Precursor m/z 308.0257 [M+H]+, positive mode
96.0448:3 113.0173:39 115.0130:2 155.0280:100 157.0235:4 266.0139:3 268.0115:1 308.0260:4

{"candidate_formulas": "C13H10ClN3O2S (+0.6 ppm), C10H8ClF2N3O4 (+4.2 ppm), C15H11Cl2NO2 (+5.7 ppm), C9H10ClN3O7 (-7.5 ppm), C15H8ClF2NO2 (-8.9 ppm); 68 CHNOPSFCl formulas within 10 ppm", "formula": "C13H10ClN3O2S", "groups": "amide, nitrile, benzene ring, thiazole, aryl chloride", "smiles": "CC(=O)Nc1nc(COc2ccc(C#N)c(Cl)c2)cs1", "name": "N-{4-[(3-chloro-4-cyanophenoxy)methyl]-1,3-thiazol-2-yl}acetamide", "instrument": "Bruker timsTOF Pro 2", "collision_energy": "20 eV", "ccs": "174.2"}
